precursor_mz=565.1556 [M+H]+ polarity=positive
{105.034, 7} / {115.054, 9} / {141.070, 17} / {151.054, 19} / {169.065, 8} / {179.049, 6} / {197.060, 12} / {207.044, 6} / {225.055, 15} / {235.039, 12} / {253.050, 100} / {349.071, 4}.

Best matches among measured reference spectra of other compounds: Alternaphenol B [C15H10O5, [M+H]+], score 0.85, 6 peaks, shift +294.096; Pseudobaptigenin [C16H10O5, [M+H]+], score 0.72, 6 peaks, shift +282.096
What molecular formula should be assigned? C26H28O14
Fragment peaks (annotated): 253.050 C15H9O4+, 225.055 C14H9O3+, 197.060 C13H9O2+
Report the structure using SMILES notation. O=C1c2ccccc2C(=O)c2c1cc(OC1OC(COC3OCC(O)C(O)C3O)C(O)C(O)C1O)c(CO)c2O
Compound: Lucidin-3-O-primveroside
Which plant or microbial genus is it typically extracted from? Rubia
Which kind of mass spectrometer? Orbitrap ID-X, MSn scans merged into one pseudo-MS2
Energy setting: stepped or merged NCE 15/20/40/60
